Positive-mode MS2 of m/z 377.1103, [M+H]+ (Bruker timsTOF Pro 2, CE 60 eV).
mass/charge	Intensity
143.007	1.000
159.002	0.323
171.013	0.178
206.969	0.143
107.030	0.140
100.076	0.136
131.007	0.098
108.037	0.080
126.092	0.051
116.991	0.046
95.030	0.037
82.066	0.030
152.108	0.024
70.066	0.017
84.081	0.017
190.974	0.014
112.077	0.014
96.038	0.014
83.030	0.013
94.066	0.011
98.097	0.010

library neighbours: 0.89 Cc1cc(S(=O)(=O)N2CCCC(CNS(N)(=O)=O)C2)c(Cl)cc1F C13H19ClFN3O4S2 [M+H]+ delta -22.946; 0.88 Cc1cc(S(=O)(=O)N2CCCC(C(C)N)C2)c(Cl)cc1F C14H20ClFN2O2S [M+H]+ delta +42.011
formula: C16H22ClFN2O3S
diagnostic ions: 100.076 = methylene-morpholinium
smiles: Cc1cc(S(=O)(=O)N2CCCC2CN2CCOCC2)c(Cl)cc1F
